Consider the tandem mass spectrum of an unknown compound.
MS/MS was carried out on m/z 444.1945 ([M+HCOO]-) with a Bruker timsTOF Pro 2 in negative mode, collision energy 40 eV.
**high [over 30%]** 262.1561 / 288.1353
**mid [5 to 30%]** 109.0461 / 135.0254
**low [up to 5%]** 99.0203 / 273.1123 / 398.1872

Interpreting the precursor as [M+HCOO]- gives M = 444.1945 - 44.9982, i.e. 399.1963 Da.
Within 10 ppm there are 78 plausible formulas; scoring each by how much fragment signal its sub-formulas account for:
C22H26FN3O3 +1.2 ppm, 100%
C19H27F2N3O4 -1.7 ppm, 100%
C18H25N9S +2.3 ppm, 100%
C20H23F2N7 -5.0 ppm, 100%
No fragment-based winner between C22H26FN3O3 and C18H25N9S; C22H26FN3O3 is assigned (+1.2 ppm, RDBE 11).
Key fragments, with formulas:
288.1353 C15H18N3O3-, loss of C8H9FO2
262.1561 C14H20N3O2-, loss of C9H7FO3
135.0254 C8H4FO-, loss of C15H23N3O4
109.0461 C7H6F-, loss of C16H21N3O5
Identity: 2-(3-fluorophenyl)-N-({[1-(2-methoxyphenyl)piperidin-4-yl]carbamoyl}methyl)acetamide, C22H26FN3O3, structure COc1ccccc1N1CCC(NC(=O)CNC(=O)Cc2cccc(F)c2)CC1.
